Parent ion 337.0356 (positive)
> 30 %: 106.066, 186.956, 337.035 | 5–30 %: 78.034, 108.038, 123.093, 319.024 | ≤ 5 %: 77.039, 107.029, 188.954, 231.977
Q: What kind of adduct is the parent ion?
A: [M+H]+
Q: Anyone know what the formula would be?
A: C15H14BrFN2O
Q: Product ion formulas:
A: 186.956 C7H5BrF+; 108.038 C7H5F+; 78.034 C5H4N+
Q: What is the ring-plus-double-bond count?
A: 9
Q: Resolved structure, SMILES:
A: CC(NC(=O)Cc1ccc(F)cc1Br)c1ccccn1
Q: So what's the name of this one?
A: 2-(2-bromo-4-fluorophenyl)-N-[1-(pyridin-2-yl)ethyl]acetamide
Q: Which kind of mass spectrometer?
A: Bruker timsTOF Pro 2
Q: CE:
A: stepped 20/40/60 eV
Q: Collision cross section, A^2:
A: 164.5
